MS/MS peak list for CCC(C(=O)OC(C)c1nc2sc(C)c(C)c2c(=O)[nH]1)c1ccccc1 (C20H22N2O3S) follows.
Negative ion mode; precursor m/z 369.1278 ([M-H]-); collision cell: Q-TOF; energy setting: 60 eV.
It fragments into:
# +++, over 30%
205.0445 [C10H9N2OS-]
# ++, 5 to 30%
179.0282, 203.0294 [C10H7N2OS-]
# +, up to 5%
136.0247, 190.0228 [C9H6N2OS-]
CCS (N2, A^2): 194.1
